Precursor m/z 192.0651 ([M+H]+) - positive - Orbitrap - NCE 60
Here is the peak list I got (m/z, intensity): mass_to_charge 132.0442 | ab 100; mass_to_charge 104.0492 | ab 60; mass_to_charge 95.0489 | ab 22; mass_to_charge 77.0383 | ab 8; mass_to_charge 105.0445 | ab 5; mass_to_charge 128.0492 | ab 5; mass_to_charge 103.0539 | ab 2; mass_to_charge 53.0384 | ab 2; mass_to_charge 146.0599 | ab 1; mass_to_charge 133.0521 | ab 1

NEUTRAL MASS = 191.0582
NEUTRAL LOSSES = C2H4O2 (acetic acid) to 132.0442
FORMULA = C10H9NO3
SMILES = c1ccc2c(c1)C(=O)NC2CC(=O)O
